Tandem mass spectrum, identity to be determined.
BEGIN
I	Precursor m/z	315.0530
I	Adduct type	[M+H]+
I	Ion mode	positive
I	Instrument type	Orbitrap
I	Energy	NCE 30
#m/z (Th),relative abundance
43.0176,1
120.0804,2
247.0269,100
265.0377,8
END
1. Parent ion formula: C16H12ClN2O3+
2. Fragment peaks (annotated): 247.0269 C12H8ClN2O2+
3. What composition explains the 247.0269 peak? C12H8ClN2O2+
4. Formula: C16H11ClN2O3
5. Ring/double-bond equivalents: 12
6. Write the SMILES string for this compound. CC(=O)c1nn(-c2ccc(Cl)cc2)cc1C(=O)c1ccco1
